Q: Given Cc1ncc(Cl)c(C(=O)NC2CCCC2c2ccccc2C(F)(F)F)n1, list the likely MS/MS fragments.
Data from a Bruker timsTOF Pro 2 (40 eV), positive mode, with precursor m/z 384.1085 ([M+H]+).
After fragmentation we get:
abundant [> 30 %]	127.0063, 159.0422
less abundant [5–30 %]	99.9955, 153.0705, 155.0011, 172.0279, 173.0767
low abundance [≤ 5 %]	185.0579, 213.0894
